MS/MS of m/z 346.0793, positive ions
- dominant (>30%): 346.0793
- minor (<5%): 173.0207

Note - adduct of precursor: [M+H]+. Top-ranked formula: C17H10F3N3O2. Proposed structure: Cc1nc2cc(-c3noc(-c4ccccc4C(F)(F)F)n3)ccc2o1. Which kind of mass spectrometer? Orbitrap ID-X. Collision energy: NCE 20%.
